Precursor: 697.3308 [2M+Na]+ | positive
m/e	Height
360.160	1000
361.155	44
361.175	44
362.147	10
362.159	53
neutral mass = 337.1712
formula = C18H27NO3S
instrument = Bruker timsTOF Pro 2
collision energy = 20 eV
ccs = 254.8
